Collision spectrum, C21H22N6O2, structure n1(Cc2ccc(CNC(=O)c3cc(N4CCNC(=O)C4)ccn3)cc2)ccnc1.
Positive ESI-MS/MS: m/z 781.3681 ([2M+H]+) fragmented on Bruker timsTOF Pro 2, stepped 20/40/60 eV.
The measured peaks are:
{"ms2": [[91.0532, 5, "C7H7+"], [171.0911, 88, "C11H11N2+"], [221.1027, 5, "C10H13N4O2+"], [391.1868, 100, "C21H23N6O2+"]]}
Ion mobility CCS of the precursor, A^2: 259.5
